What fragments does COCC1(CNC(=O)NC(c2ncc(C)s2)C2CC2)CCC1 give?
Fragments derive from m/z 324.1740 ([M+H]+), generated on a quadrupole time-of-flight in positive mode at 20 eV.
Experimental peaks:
<peaks>
130.123 ... 6 <C7H16NO+>
150.038 ... 3 <C8H8NS+>
152.054 ... 100 <C8H10NS+>
169.080 ... 6 <C8H13N2S+>
195.059 ... 14 <C9H11N2OS+>
324.175 ... 3 <C16H26N3O2S+>
</peaks>
Ion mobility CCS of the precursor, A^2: 179.4
